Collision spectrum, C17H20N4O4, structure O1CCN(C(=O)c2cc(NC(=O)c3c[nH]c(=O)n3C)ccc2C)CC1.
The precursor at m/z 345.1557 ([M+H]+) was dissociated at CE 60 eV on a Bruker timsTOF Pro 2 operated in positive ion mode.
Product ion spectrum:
77.0393 / 157 C6H5+ | 97.0395 / 113 C4H5N2O+ | 104.0495 / 210 C7H6N+ | 106.0651 / 505 C7H8N+ | 117.0580 / 52 C8H7N+ | 118.0656 / 209 C8H8N+ | 125.0346 / 999 C5H5N2O2+ | 132.0442 / 559 C8H6NO+ | 145.0760 / 384 C9H9N2+ | 159.0908 / 52 C10H11N2+ | 160.0395 / 297 C9H6NO2+ | 183.0547 / 62 C11H7N2O+ | 189.0659 / 54 C10H9N2O2+ | 214.0574 / 59 | 229.0848 / 90
CCS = 180.9
